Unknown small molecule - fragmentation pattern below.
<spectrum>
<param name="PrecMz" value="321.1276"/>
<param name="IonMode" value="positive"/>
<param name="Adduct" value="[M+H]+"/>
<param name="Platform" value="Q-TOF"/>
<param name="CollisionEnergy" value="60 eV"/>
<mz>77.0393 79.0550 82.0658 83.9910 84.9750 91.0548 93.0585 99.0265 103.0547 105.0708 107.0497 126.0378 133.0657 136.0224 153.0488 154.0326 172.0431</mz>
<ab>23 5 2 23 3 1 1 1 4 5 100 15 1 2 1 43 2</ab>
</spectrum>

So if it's [M+H]+, the molecule itself is 321.1276 - 1.0073 = 320.1203 Da.
Of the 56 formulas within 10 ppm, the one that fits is C16H20N2O3S (+2.7 ppm, RDBE 8).
My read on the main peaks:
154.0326 C7H8NOS+, loss of C9H13NO2
126.0378 C6H8NS+, loss of C10H13NO3
107.0497 C7H7O+, loss of C9H14N2O2S; hydroxybenzyl
83.9910 C3H2NS+, loss of C13H19NO3
77.0393 C6H5+, loss of C10H16N2O3S; phenyl
Confirmed: CC(C)c1nc(C(=O)NC(CO)Cc2ccc(O)cc2)cs1 (C16H20N2O3S).
